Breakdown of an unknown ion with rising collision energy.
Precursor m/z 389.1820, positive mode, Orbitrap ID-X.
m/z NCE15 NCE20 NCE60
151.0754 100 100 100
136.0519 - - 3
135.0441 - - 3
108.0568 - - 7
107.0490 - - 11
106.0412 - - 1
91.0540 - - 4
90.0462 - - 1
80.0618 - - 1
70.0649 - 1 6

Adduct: [M+H]+
Fragments: 151.0754 C9H11O2+, 107.0490 C7H7O+
Formula: C19H24N4O5
Name: N-(3,4-dimethoxybenzyl)-3-((3-methoxypyrazin-2-yl)oxy)pyrrolidine-1-carboxamide
Smiles: COc1ccc(CNC(=O)N2CCC(Oc3nccnc3OC)C2)cc1OC
